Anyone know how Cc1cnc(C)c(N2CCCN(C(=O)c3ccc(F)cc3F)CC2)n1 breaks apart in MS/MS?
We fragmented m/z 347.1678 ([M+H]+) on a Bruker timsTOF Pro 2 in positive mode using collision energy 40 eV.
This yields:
- ABUNDANT, above 30% of base peak: 141.0150 [C7H3F2O+]
- LESS ABUNDANT, 5-30%: 136.0876, 184.0575 [C9H8F2NO+], 198.0738 [C10H10F2NO+]
- LOW ABUNDANCE, below 5%: 109.0764 [C6H9N2+], 113.0201 [C6H3F2+], 150.1029 [C8H12N3+], 162.1031 [C9H12N3+], 164.1189, 347.1687 [C18H21F2N4O+]
